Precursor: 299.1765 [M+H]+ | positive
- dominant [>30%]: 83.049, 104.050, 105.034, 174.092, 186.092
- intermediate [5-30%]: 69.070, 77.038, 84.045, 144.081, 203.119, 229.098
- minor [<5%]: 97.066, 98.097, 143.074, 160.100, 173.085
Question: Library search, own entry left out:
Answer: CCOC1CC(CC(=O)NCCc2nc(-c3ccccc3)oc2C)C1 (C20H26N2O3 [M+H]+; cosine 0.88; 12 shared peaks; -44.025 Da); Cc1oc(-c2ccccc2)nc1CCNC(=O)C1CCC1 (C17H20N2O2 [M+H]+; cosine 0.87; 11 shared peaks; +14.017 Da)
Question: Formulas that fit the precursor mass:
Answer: C18H22N2O2 (+3.7 ppm), C10H27ClN6S (-4.8 ppm), C15H26ClF3 (+5.7 ppm), C10H26N4O4S (+5.9 ppm); 25 CHNOPSFCl formulas within 10 ppm
Question: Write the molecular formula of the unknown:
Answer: C18H22N2O2
Question: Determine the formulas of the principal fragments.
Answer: 229.098 C13H13N2O2+; 186.092 C12H12NO+; 174.092 C11H12NO+; 144.081 C10H10N+; 105.034 C7H5O+; 104.050 C7H6N+; 83.049 C5H7O+; 69.070 C5H9+
Question: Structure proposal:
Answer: Cc1oc(-c2ccccc2)nc1CCNC(=O)C(C)C1CC1
Question: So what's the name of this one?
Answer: 2-cyclopropyl-N-[2-(5-methyl-2-phenyl-1,3-oxazol-4-yl)ethyl]propanamide
Question: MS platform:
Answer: Bruker timsTOF Pro 2
Question: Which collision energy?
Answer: 40 eV
Question: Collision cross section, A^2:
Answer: 173.4
